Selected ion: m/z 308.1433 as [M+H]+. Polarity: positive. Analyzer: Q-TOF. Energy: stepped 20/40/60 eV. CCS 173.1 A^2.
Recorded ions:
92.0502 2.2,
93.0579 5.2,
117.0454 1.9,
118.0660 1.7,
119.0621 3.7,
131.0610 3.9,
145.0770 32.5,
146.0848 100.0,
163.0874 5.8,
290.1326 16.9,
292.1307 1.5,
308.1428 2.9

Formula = C15H21N3O2S
Smiles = Cc1cccc2nc(CS(=O)CC(=O)NC(C)(C)C)cn12
